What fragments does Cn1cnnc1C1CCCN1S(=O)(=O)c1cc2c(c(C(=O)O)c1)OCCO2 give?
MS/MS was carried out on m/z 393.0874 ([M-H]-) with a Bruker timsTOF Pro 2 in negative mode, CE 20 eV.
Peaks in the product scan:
Intermediate [5-30%]	215.061	349.097 [C15H17N4O4S-]
Dominant [above 30% of base peak]	199.006 [C8H7O4S-]
